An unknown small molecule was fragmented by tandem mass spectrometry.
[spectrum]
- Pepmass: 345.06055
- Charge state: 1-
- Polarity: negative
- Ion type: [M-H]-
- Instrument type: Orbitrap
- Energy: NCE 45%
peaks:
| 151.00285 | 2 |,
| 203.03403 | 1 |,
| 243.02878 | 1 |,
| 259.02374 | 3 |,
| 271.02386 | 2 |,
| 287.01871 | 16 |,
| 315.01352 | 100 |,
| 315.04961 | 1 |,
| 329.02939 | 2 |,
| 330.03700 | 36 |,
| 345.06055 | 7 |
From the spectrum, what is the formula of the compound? C17H14O8. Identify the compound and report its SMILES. COc1cc(-c2oc3cc(O)cc(O)c3c(=O)c2O)cc(OC)c1O. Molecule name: Syringetin.
